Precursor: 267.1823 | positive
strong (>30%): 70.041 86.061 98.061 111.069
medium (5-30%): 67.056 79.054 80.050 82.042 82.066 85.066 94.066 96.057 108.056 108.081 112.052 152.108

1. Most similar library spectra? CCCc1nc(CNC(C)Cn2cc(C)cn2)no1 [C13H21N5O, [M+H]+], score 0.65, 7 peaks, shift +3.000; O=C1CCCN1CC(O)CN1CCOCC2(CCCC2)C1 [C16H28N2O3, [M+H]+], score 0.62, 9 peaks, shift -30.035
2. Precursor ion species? [M+H]+
3. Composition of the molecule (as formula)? C13H22N4O2
4. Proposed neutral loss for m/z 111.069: C9H16O2
5. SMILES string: CCOC1CC(CN2CCOCC2c2nc[nH]n2)C1
6. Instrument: Bruker timsTOF Pro 2
7. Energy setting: 60 eV
8. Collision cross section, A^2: 156.2
